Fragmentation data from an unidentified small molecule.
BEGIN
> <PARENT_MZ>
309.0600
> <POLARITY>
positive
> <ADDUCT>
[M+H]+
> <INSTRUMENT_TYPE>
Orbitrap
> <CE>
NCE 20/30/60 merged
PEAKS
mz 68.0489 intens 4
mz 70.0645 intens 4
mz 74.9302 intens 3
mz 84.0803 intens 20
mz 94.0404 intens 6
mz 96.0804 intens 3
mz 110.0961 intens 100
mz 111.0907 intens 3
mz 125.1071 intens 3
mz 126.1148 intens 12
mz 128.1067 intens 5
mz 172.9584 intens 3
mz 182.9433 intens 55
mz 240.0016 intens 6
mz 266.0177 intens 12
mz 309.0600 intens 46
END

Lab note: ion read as [M+H]+, so M = 309.0600 - 1.0073 = 308.0527 Da.
Elemental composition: C14H17BrN2O, +1.0 ppm, RDBE 7.
Explaining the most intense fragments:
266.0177 C12H13BrNO+, loss of C2H5N
182.9433 C7H4BrO+, loss of C7H14N2
126.1148 C7H14N2+, loss of C7H4BrO
110.0961 C7H12N+, loss of C7H6BrNO
84.0803 C5H10N+, loss of C9H8BrNO
Fragments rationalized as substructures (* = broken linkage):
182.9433 *C(=O)c1ccccc1Br
126.1148 *N1CC(N2CCCC2)C1
110.0961 *CC(C*)N1CCCC1
84.0803 *C(*)N1CCCC1
The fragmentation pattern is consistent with N1(C(=O)c2ccccc2Br)CC(N2CCCC2)C1, formula C14H17BrN2O.
